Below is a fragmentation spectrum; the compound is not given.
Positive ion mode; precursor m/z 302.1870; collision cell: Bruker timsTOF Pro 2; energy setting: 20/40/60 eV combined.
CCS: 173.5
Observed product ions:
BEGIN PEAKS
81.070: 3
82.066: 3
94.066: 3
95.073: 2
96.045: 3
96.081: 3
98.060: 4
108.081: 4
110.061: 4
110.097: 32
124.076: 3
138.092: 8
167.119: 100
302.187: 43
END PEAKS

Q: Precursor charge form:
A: [M+H]+
Q: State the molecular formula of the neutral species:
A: C17H23N3O2
Q: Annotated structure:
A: c1ccccc1N(C)C(=O)CN1CCCC2C(=O)N(C)CC21
